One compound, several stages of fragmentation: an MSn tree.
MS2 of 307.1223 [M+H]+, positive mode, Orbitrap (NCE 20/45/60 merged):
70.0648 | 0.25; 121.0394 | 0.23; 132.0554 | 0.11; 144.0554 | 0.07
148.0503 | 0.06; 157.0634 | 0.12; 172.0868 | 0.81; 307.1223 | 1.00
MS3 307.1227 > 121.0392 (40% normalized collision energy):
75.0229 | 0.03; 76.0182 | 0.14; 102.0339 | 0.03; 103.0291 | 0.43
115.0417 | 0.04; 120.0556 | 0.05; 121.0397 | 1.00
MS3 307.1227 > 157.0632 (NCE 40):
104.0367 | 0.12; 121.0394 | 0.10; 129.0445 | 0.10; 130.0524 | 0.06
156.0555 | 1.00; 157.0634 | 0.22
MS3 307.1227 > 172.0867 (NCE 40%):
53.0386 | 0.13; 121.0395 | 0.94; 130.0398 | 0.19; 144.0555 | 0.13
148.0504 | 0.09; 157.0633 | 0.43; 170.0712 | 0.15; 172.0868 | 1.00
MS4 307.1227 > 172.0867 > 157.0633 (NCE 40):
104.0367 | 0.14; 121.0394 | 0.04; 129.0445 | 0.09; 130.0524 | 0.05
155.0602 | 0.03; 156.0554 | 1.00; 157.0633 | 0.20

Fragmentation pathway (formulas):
C14H19N4O2S+ -(C5H12NO2S)-> C9H7N3+
C14H19N4O2S+ -(C4H9NO2S)-> C10H10N3+ -(CH3)-> C9H7N3+
Predicted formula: C14H18N4O2S. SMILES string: CN(C1CCN(c2ccc(C#N)cn2)C1)S(=O)(=O)C1CC1.
